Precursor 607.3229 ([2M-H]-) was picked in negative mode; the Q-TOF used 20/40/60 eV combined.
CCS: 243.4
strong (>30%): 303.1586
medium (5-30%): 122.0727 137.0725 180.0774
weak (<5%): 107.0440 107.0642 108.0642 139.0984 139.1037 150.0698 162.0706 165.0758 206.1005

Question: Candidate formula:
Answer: C14H20N6O2
Question: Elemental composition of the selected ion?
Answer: C28H39N12O4-
Question: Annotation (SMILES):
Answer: C1OCCC1c1n[nH]cc1C(=O)NC(C)c1n[nH]c(CC)n1
